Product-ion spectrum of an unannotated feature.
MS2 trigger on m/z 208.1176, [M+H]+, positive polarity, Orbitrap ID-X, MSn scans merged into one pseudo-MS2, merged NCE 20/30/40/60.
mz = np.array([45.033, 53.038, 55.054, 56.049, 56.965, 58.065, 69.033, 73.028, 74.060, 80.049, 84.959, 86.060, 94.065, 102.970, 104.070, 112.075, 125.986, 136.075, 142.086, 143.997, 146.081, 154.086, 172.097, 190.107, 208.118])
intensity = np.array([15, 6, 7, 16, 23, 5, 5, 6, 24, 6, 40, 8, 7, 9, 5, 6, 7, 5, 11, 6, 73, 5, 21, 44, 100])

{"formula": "C8H17NO5", "class": "Organoheterocyclic compounds > Piperidines", "name": "Miglitol", "smiles": "OCCN1CC(O)C(O)C(O)C1CO"}
